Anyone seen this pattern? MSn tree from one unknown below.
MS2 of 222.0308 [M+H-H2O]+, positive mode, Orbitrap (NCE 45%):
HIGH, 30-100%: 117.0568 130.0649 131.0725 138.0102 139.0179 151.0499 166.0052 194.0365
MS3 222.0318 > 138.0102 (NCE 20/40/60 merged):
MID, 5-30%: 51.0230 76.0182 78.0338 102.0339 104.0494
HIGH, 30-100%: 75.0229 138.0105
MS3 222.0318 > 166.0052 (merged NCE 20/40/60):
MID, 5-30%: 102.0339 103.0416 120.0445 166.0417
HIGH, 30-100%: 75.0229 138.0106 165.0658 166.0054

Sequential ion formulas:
C11H9ClNO2+ -(C4H4O2)-> C7H5ClN+
C11H9ClNO2+ -(C3H4O)-> C8H5ClNO+
{"formula": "C11H10ClNO3", "smiles": "O=C(O)c1cc(N2CCCC2=O)ccc1Cl", "name": "2-CHLORO-5-(2-OXOPYRROLIDIN-1-YL)BENZOIC ACID"}
